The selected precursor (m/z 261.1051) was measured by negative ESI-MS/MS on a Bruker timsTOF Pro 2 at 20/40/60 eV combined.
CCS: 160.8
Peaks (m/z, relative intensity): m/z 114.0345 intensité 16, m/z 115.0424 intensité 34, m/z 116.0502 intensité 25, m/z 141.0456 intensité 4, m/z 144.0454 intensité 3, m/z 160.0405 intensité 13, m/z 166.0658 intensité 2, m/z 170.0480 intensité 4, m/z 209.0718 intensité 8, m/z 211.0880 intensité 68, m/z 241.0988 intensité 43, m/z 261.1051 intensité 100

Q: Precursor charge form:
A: [M-H]-
Q: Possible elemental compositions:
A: C11H16F2N2O3 (-2.0 ppm), C14H15FN2O2 (+2.4 ppm), C13H20ClFO2 (-4.6 ppm), C14H18N2OS (-6.1 ppm); 17 CHNOPSFCl formulas within 10 ppm
Q: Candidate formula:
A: C14H15FN2O2
Q: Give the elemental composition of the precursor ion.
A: C14H14FN2O2-
Q: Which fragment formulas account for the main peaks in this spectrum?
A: 241.0988 C14H13N2O2-; 211.0880 C13H11N2O-; 209.0718 C13H9N2O-; 170.0480 C10H6N2O-; 141.0456 C9H5N2-; 116.0502 C8H6N-; 115.0424 C8H5N-; 114.0345 C8H4N-
Q: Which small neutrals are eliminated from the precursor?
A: FH (hydrogen fluoride) to 241.0988
Q: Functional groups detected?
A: amide, alcohol, benzene ring, indole, pyrrolidine
Q: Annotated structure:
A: c12cc[nH]c1cc(C(=O)N1CC(F)CC1CO)cc2
Q: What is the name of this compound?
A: [(2S,4S)-4-fluoro-1-(1H-indole-6-carbonyl)pyrrolidin-2-yl]methanol
